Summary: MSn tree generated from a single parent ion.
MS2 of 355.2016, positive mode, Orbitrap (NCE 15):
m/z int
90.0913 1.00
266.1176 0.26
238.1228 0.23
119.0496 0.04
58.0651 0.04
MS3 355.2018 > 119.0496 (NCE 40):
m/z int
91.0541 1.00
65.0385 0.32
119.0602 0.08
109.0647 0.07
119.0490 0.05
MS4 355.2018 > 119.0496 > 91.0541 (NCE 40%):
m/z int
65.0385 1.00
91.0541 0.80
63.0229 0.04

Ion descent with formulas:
C21H27N2O3+ -(C13H20N2O2)-> C8H7O+ -(CO)-> C7H7+
1. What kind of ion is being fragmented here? [M+H]+
2. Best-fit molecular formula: C21H26N2O3
3. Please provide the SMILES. COCCCNC(=O)C(Cc1ccccc1)NC(=O)c1ccc(C)cc1
